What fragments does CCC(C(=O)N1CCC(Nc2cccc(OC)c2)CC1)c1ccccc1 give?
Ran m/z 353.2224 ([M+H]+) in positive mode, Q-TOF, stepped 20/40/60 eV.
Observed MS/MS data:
mz  rel_int
91.055  100
84.081  56
353.223  40
119.086  24
230.154  17
207.150  10
124.076  5
136.076  4
188.107  3
CCS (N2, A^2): 183.9
